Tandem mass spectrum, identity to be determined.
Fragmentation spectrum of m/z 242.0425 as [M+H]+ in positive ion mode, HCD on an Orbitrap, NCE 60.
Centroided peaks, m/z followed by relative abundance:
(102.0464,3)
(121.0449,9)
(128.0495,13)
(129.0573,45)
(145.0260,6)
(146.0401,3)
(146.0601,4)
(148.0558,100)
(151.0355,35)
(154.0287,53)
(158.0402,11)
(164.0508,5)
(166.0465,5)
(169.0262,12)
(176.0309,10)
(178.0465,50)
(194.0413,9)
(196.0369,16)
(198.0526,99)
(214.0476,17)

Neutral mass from [M+H]+: 242.0425 - 1.0073 = 241.0352 Da.
Within 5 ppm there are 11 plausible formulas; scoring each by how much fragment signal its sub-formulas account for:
C11H6F3NO2 +0.7 ppm, 89%
C6H12FN3O2S2 -1.1 ppm, 41%
C6H7ClF3N5 +4.2 ppm, 69%
m/z 198.0526 cannot arise from C6H7ClF3N5, but from C11H6F3NO2 it is readily C10H7F3N+.
Best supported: C11H6F3NO2, mass error +0.7 ppm, RDBE 8.
Can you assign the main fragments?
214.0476 C10H7F3NO+, loss of carbon monoxide (CO)
198.0526 C10H7F3N+, loss of carbon dioxide (CO2)
196.0369 C10H5F3N+, loss of formic acid (or H2O + CO) (CH2O2)
178.0465 C10H6F2N+, loss of CHFO2
154.0287 C10H4NO+, loss of CH3F3O
129.0573 C9H7N+, loss of C2F3O2
128.0495 C9H6N+, loss of C2HF3O2
Spectrum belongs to 4-(trifluoromethyl)quinoline-3-carboxylic Acid (C11H6F3NO2); structure given as O=C(O)c1cnc2ccccc2c1C(F)(F)F.
